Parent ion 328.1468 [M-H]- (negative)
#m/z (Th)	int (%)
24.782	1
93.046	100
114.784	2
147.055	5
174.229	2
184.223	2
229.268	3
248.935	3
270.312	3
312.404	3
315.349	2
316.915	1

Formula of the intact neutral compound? C18H20FN3O2
Structure, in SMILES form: c1(F)ccc(C(C)(C)C(=O)NCCC(=O)Nc2ccncc2)cc1
Instrument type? Bruker timsTOF Pro 2
Collision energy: 40 eV
Collision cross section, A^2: 185.1
